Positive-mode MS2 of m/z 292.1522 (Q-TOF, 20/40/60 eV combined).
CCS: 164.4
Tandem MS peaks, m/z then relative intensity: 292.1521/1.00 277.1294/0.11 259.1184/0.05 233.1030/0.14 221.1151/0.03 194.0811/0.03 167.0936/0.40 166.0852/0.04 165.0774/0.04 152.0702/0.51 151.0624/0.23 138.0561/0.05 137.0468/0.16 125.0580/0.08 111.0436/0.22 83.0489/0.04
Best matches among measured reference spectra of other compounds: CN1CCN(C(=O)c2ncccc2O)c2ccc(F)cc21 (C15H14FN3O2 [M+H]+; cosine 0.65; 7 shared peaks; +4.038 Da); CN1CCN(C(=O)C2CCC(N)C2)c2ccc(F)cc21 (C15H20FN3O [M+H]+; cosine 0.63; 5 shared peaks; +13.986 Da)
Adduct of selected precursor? [M+H]+
Elemental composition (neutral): C12H17N7O2
Can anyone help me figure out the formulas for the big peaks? 277.1294 C11H15N7O2+; 259.1184 C11H13N7O+; 167.0936 C7H11N4O+; 165.0774 C7H9N4O+; 151.0624 C6H7N4O+; 137.0468 C5H5N4O+
Proposed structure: n1c(C)n[nH]c1C1CN(c2ncnc(N)c2OC)CCO1
Identify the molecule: 5-methoxy-6-[2-(3-methyl-1H-1,2,4-triazol-5-yl)morpholin-4-yl]pyrimidin-4-amine
